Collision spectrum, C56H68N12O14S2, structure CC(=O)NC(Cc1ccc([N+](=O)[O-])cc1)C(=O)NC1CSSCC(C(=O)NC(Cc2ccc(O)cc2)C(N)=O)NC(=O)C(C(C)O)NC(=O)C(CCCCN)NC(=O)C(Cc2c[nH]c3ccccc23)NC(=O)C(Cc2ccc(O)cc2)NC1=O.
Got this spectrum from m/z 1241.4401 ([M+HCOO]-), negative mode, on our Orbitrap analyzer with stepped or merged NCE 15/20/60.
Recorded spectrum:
99.0197:1000
111.0196:414
113.0354:391
119.0499:569
125.0353:405
136.0401:477 C7H6NO2-
162.0564:310 C9H8NO2-
184.1090:499
227.1146:624
